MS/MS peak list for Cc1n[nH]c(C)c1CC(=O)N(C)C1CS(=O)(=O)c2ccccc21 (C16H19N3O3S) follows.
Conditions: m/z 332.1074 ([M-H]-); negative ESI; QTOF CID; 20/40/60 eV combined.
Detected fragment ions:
large (> 30 %): m/z 196.044; 332.108
medium (5–30 %): m/z 107.062; 132.082; 135.055
small (≤ 5 %): m/z 160.077
Collision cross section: 183.5
